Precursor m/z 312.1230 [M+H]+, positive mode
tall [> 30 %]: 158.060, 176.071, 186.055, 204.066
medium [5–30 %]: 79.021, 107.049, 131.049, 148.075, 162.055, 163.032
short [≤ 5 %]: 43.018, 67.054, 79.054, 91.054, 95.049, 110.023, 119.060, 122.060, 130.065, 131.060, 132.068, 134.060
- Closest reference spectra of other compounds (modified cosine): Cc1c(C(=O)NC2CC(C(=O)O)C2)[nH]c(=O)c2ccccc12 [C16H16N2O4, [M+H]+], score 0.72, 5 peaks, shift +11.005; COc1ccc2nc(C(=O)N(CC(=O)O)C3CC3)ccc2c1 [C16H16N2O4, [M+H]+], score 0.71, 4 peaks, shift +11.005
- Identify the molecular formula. C18H17NO4
- Structure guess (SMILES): CC(=O)Oc1ccc(N2C(=O)C3C4C=CC(C4)C3C2=O)c(C)c1
- Which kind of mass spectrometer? Orbitrap ID-X
- Collision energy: NCE 60
